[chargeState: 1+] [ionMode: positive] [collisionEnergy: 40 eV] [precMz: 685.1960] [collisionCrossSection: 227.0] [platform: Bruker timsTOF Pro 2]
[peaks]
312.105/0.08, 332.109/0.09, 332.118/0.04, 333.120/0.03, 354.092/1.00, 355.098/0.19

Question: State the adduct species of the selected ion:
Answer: [2M+Na]+
Question: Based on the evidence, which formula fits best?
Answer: C15H16F3NO4
Question: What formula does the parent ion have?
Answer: C30H32F6N2NaO8+
Question: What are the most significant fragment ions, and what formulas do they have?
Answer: 354.092 C15H16F3NNaO4+
